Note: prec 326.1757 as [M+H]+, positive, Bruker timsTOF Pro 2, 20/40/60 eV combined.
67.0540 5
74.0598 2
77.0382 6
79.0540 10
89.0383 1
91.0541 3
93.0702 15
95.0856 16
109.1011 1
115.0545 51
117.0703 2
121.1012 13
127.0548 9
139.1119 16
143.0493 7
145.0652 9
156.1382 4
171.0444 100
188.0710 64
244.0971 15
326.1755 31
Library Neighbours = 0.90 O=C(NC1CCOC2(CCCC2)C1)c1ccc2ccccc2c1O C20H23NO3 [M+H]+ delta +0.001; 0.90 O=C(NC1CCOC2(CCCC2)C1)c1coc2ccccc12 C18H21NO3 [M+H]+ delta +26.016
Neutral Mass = 325.1678
Candidate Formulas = C20H23NO3 (+1.9 ppm), C10H21F2N7O3 (+3.2 ppm), C10H21F6N5 (-5.2 ppm), C15H32ClNS2 (+6.0 ppm); 29 CHNOPSFCl formulas within 10 ppm
Formula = C20H23NO3
Precursor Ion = C20H24NO3+
Smiles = O=C(NC1CCOC2(CCCC2)C1)c1cc2ccccc2cc1O
